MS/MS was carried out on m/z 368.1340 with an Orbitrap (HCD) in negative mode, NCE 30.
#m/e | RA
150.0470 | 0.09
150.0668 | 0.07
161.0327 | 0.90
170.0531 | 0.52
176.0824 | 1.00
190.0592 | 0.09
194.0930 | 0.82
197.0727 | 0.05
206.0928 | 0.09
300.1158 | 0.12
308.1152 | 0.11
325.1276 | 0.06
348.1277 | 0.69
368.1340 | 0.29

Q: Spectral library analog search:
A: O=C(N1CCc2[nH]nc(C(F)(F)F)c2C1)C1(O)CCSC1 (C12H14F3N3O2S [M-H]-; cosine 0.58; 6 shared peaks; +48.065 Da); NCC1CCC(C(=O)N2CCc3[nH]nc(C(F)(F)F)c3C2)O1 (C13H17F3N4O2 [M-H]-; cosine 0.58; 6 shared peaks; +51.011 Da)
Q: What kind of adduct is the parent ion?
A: [M-H]-
Q: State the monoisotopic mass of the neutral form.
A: 369.1413
Q: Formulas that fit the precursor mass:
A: C16H18F3N5O2 (0.0 ppm), C11H19ClF3N9 (+2.4 ppm), C17H23NO8 (-3.0 ppm), C20H26Cl2FN (-3.7 ppm); 40 CHNOPSFCl formulas within 5 ppm
Q: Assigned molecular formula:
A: C16H18F3N5O2
Q: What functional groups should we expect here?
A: amide, pyrazole, trifluoromethyl
Q: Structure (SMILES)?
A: CC1Cc2c(C(=O)N3CCc4[nH]nc(C(F)(F)F)c4C3)n[nH]c2C(C)O1
